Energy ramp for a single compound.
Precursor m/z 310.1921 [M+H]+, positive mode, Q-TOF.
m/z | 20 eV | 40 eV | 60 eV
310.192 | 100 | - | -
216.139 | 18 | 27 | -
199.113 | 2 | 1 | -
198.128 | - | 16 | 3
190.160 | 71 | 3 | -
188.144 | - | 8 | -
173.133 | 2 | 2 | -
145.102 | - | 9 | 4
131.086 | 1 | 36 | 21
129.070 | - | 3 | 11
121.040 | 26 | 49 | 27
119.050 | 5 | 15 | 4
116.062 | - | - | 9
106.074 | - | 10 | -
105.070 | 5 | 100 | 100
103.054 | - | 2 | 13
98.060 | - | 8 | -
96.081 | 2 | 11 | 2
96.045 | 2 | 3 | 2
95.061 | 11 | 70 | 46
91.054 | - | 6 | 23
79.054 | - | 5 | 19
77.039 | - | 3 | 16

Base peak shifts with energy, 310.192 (C19H24N3O+) first, then 105.070 (C8H9+) at the top of the ramp.
Formula: C19H23N3O
Smiles: Cc1cccc(C2CCCCCN2C(=O)Nc2ccncc2)c1
